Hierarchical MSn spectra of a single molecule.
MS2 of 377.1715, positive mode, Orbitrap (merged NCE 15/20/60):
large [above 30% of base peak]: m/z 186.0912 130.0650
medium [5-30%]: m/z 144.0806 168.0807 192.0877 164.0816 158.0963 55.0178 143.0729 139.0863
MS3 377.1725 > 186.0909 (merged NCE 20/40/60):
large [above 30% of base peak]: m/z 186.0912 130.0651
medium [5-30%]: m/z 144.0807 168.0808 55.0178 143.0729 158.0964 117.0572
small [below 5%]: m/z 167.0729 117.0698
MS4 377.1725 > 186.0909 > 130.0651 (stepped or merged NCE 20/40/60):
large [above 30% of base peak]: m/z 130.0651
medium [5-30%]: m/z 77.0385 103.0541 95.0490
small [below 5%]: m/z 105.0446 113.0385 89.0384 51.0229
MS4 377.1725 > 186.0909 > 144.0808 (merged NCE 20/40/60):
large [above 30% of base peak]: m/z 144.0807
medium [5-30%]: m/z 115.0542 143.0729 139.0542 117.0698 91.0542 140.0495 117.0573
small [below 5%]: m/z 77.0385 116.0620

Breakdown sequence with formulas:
C20H21N6O2+ -(C8H9N5O)-> C12H12NO+ -(C3H4O)-> C9H8N+
C20H21N6O2+ -(C8H9N5O)-> C12H12NO+ -(C2H2O)-> C10H10N+
Precursor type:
[M+H]+
Formula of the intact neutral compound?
C20H20N6O2
Resolved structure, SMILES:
COc1ccc(NC(=O)CCCc2c[nH]c3ccccc23)cc1-n1cnnn1
